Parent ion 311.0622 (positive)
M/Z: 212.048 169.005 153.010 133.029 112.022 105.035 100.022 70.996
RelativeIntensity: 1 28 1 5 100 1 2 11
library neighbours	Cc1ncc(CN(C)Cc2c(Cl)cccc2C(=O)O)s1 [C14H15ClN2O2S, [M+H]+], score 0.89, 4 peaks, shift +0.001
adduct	[M+H]+
candidate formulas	C9H18ClF3N2S2 (-0.9 ppm), C17H8F2N2O2 (-1.5 ppm), C14H15ClN2O2S (+2.1 ppm), C10H11N6O4P (-9.7 ppm); 84 CHNOPSFCl formulas within 10 ppm
formula	C14H15ClN2O2S
groups	carboxylic acid; tertiary amine; benzene ring; thiazole; aryl chloride
smiles	c1ccc(CN(C)Cc2cnc(C)s2)c(Cl)c1C(=O)O
name	2-chloro-3-({methyl[(2-methyl-1,3-thiazol-5-yl)methyl]amino}methyl)benzoic acid
instrument	Bruker timsTOF Pro 2
collision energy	40 eV
ccs	169.7
